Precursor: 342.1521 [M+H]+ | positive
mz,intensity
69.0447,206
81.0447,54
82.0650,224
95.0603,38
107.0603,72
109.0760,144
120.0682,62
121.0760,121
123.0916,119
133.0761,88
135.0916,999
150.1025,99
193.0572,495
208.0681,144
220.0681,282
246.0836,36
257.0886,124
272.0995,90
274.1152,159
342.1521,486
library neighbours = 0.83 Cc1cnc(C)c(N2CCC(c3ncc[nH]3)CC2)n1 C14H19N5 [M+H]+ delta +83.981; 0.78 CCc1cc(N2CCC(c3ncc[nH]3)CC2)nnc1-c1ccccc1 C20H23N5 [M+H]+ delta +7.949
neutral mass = 341.1452
formula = C18H17F2N5
fragments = 220.0681 C11H8F2N3+, 193.0572 C10H7F2N2+, 135.0916 C8H11N2+, 82.0650 C5H8N+, 69.0447 C3H5N2+
smiles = Fc1cccc(F)c1-c1ccc(N2CCC(c3ncc[nH]3)CC2)nn1
instrument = Orbitrap ID-X
collision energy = NCE 45%
